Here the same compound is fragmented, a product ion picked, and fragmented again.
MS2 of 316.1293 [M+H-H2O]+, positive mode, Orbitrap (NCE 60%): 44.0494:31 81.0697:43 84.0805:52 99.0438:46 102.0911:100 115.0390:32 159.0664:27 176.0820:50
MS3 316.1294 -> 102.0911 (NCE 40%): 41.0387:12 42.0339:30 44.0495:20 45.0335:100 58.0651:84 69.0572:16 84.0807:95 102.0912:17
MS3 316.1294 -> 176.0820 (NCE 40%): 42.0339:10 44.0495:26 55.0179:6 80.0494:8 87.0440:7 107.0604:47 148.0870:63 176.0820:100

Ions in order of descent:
C16H18N3O4+ -(C11H6N2O3)-> C5H12NO+
C16H18N3O4+ -(C7H8O3)-> C9H10N3O+
Assigned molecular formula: C16H19N3O5. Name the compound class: Pyrimidines and pyrimidine derivatives. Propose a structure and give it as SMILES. COC1=Cc2c(nc3n(c2=O)C(C)C(=O)NC3(O)C(C)C)OC=C1.
